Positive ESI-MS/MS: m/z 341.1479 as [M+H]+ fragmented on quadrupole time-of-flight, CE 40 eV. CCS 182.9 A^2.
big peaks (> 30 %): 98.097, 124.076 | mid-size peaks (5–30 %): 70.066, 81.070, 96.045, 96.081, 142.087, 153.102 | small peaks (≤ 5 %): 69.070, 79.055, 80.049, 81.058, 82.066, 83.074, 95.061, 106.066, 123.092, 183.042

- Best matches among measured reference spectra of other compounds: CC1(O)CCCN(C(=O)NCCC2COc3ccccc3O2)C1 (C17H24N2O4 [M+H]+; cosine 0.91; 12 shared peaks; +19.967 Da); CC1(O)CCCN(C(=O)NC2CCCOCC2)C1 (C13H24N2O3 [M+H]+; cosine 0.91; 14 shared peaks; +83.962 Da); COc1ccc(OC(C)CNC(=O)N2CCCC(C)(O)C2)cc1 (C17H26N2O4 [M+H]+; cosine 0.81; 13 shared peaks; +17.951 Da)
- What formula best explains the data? C17H19F3N2O2
- Structure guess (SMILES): OC1(C)CCCN(C(=O)NCC#Cc2cccc(C(F)(F)F)c2)C1
